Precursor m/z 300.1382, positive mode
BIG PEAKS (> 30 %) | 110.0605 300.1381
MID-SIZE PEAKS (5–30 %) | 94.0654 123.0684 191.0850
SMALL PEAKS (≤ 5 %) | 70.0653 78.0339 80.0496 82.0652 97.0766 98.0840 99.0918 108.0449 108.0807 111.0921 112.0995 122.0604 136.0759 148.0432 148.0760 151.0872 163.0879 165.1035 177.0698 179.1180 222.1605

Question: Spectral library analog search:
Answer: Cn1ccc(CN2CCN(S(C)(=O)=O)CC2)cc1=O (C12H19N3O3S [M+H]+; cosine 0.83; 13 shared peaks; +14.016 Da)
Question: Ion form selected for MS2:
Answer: [M+H]+
Question: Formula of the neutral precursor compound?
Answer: C13H21N3O3S
Question: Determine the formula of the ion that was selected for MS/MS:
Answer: C13H22N3O3S+
Question: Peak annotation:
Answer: 222.1605 C12H20N3O+; 191.0850 C7H15N2O2S+; 151.0872 C8H11N2O+; 123.0684 C7H9NO+; 111.0921 C6H11N2+; 110.0605 C6H8NO+; 98.0840 C5H10N2+; 94.0654 C6H8N+
Question: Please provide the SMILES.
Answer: Cn1ccc(CN2CCCN(S(C)(=O)=O)CC2)cc1=O
Question: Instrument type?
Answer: Bruker timsTOF Pro 2
Question: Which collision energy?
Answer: stepped 20/40/60 eV
Question: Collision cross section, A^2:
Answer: 160.1
